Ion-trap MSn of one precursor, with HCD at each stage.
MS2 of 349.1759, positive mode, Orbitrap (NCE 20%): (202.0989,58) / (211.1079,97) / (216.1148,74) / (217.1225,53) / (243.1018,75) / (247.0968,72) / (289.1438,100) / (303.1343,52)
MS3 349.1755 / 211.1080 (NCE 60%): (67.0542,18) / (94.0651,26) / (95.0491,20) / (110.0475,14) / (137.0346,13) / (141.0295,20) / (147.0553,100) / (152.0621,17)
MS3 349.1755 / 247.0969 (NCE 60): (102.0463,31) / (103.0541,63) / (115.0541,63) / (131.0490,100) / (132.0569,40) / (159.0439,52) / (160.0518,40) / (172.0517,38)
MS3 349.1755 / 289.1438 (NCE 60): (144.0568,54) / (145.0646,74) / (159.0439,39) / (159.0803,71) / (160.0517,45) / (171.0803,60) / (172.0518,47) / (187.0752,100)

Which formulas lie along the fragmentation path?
C18H25N2O5+, minus C8H10O2 gives C10H15N2O3+
C18H25N2O5+, minus C4H10N2O gives C14H15O4+
C18H25N2O5+, minus CH4N2O gives C17H21O4+
Which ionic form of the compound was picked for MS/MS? [M+H]+
Give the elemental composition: C18H24N2O5
What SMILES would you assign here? CCCC1=C(C(=O)OCC)C(c2cccc(OC)c2OC)NC(=O)N1
